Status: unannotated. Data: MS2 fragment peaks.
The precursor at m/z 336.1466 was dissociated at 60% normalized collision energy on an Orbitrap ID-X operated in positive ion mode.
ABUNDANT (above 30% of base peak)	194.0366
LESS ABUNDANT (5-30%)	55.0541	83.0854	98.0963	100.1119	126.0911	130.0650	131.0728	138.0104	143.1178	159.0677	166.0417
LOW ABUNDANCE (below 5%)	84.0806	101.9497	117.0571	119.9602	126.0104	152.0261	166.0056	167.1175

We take [M+H]+, so the intact neutral weighs 336.1466 - 1.0073 = 335.1393 Da.
A 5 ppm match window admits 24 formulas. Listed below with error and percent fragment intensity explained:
C16H22N3O3P -1.7 ppm, 98%
C17H22ClN3O2 -2.2 ppm, 98%
C9H19FN9O2P +2.9 ppm, 98%
Coverage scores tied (C17H22ClN3O2, C16H22N3O3P); formula set to C17H22ClN3O2 (-2.2 ppm, RDBE 8).
Fragment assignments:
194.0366 C10H9ClNO+, loss of C7H14N2O
166.0417 C9H9ClN+, loss of C8H14N2O2
138.0104 C7H5ClN+, loss of C10H18N2O2
131.0728 C9H9N+, loss of C8H14ClN2O2
126.0911 C7H12NO+, loss of C10H11ClN2O
100.1119 C6H14N+, loss of C11H9ClN2O2
55.0541 C4H7+, loss of C13H16ClN3O2
Parts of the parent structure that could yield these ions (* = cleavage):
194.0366 *C1CC(=O)N(c2ccc(Cl)cc2)C1
138.0104 *CN(*)c1ccc(Cl)cc1
126.0911 *C(=O)N1CCCC(C)C1
100.1119 *N1CCCC(C)C1
ID: CC1CCCN(C(=O)NC2CC(=O)N(c3ccc(Cl)cc3)C2)C1  FORMULA: C17H22ClN3O2
